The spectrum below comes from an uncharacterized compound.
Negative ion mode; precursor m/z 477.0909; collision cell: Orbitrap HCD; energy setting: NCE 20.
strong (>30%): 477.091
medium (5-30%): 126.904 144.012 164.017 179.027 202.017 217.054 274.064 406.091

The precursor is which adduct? [M-H]-. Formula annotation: C20H22N4O6S2. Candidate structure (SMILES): COC(=O)c1cc(S(=O)(=O)N2CCCC2C(=O)Nc2nc3ccc(OC)cc3s2)cn1C.
